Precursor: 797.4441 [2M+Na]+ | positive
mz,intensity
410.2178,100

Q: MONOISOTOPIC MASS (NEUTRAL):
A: 387.2270
Q: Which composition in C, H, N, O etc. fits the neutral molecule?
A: C20H29N5O3
Q: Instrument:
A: Bruker timsTOF Pro 2
Q: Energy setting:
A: 60 eV
Q: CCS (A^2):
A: 283.4
